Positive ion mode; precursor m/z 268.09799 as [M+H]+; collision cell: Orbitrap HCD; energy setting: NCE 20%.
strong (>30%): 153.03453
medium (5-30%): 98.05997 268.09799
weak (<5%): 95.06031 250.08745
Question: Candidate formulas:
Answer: C13H14FNO4 (+0.1 ppm), C8H15ClFN5O2 (+3.3 ppm), C8H14F5NO3 (+5.0 ppm); 12 CHNOPSFCl formulas within 5 ppm
Question: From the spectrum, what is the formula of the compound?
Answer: C13H14FNO4
Question: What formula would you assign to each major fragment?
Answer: 153.03453 C8H6FO2+, 98.05997 C5H8NO+
Question: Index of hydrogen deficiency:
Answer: 7
Question: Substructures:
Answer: carboxylic acid, amide, methoxy, benzene ring, pyrrolidine, aryl fluoride
Question: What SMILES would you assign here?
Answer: COc1cc(C(=O)N2CCC(C(=O)O)C2)ccc1F
